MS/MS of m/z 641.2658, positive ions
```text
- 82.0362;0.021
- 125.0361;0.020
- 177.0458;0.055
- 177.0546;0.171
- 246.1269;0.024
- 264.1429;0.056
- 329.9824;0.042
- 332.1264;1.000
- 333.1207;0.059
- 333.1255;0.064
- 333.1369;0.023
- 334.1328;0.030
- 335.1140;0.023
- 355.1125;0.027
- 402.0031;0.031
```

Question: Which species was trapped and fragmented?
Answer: [2M+Na]+
Question: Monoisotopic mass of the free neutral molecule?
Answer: 309.1376
Question: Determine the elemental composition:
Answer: C16H20FNO4
Question: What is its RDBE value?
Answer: 7
Question: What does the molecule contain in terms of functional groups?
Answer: carboxylic acid, amide, benzene ring, aryl fluoride
Question: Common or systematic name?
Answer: 3-[(4-ethoxy-2-fluorophenyl)carbamoyl]cyclohexane-1-carboxylic acid
Question: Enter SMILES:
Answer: O(CC)c1ccc(NC(=O)C2CCCC(C(=O)O)C2)c(F)c1
Question: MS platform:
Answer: Bruker timsTOF Pro 2
Question: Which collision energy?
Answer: 60 eV
Question: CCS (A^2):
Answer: 239.2
